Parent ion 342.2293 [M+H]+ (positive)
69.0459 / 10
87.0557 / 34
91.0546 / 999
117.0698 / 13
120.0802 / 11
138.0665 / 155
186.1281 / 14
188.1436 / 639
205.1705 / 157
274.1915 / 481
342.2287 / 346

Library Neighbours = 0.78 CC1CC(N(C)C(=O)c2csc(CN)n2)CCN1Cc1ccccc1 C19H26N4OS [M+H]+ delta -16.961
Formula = C19H27N5O
Name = 1-(1-benzyl-2-methylpiperidin-4-yl)-3-[2-(1H-imidazol-1-yl)ethyl]urea
Smiles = CC1CC(NC(=O)NCCn2ccnc2)CCN1Cc1ccccc1
Instrument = Bruker timsTOF Pro 2
Collision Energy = stepped 20/40/60 eV
Ccs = 176.8
